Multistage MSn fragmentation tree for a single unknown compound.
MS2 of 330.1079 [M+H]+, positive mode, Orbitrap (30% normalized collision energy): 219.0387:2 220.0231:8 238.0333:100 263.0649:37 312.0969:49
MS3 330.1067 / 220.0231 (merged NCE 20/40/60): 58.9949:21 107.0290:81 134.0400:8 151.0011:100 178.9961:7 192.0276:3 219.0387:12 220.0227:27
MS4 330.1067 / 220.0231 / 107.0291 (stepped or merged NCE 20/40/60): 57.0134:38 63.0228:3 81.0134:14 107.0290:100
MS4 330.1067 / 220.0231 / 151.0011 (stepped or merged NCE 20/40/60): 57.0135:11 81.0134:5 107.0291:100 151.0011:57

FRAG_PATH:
C17H17FN3OS+, minus C6H10N2 gives C11H7FNOS+
{"formula": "C17H16FN3OS", "smiles": "Cc1nc(C(=O)NCCn2cccc2)c(-c2ccc(F)cc2)s1"}
